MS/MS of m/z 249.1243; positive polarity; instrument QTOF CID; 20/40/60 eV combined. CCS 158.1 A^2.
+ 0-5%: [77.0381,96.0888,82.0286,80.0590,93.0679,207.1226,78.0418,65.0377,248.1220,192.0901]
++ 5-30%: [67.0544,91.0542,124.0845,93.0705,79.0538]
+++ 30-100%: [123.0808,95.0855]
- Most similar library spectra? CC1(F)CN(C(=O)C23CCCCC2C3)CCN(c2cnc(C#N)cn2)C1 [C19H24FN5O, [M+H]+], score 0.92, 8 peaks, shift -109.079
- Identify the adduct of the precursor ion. [M+H-H2O]+
- Uncharged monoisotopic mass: 266.1267
- Formulas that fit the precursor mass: C12H23ClO4 (-3.4 ppm), C13H18N2O4 (+3.5 ppm), C8H19ClN6O2 (+6.7 ppm), C13H18F4O (-6.7 ppm); 16 CHNOPSFCl formulas within 10 ppm
- Molecular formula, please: C13H18N2O4
- Peak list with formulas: 123.0808 C8H11O+; 95.0855 C7H11+; 93.0705 C7H9+; 91.0542 C7H7+; 67.0544 C5H7+
- Proposed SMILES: Cc1cc(C(=O)NC2CCCCCC2C(=O)O)on1
